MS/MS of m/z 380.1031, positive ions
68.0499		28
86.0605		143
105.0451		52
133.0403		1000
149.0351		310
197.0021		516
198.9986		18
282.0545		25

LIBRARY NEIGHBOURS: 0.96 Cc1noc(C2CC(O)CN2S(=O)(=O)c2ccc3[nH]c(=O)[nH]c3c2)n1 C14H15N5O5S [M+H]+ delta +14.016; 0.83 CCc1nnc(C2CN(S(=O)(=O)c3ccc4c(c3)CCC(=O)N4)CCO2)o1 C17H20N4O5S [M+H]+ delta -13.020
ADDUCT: [M+H]+
FORMULA: C15H17N5O5S
FRAGMENTS: 197.0021 C7H5N2O3S+; 149.0351 C7H5N2O2+; 133.0403 C7H5N2O+; 105.0451 C6H5N2+; 86.0605 C4H8NO+
GROUPS: alcohol, sulfonamide, benzene ring, pyrrolidine, imidazole
SMILES: CCc1noc(C2CC(O)CN2S(=O)(=O)c2ccc3[nH]c(=O)[nH]c3c2)n1
INSTRUMENT: Bruker timsTOF Pro 2
COLLISION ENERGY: 40 eV
CCS: 187.2
